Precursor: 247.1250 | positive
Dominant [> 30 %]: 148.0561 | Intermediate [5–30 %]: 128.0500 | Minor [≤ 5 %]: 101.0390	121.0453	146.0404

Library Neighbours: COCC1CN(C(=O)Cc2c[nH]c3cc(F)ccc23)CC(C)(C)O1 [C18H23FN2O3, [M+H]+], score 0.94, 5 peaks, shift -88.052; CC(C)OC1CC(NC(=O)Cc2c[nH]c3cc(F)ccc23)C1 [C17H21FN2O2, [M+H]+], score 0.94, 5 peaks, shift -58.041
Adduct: [M+H]+
Formula: C14H15FN2O
Rdbe: 8
Smiles: CC1CN(C(=O)Cc2c[nH]c3cc(F)ccc23)C1
Name: 2-(6-fluoro-1H-indol-3-yl)-1-(3-methylazetidin-1-yl)ethan-1-one
Instrument: Bruker timsTOF Pro 2
Collision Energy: 40 eV
Ccs: 157.1
